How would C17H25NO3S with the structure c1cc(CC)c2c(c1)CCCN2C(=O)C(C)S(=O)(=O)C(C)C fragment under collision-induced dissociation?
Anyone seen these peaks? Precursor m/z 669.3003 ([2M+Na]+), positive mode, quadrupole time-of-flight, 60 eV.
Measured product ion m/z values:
182.0934 6
184.1106 18
210.0897 82
217.1468 8
218.1487 4
238.1216 15
240.1360 30
346.1448 100
